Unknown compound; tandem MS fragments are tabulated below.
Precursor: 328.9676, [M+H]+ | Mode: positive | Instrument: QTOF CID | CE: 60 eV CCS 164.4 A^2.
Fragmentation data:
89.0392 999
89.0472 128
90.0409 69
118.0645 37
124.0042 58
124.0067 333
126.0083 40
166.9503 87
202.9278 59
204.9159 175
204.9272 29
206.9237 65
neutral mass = 327.9614
precursor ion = C12H11BrClN2O2+
fragments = 202.9278 C7H5BrCl+, 166.9503 C7H4Br+, 124.0067 C7H5Cl+, 89.0392 C7H5+
formula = C12H10BrClN2O2
rdbe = 8
groups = amide, benzene ring, aryl chloride, aryl bromide
smiles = O=C(Cc1ccon1)NCc1ccc(Br)cc1Cl
name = N-[(4-bromo-2-chlorophenyl)methyl]-2-(1,2-oxazol-3-yl)acetamide
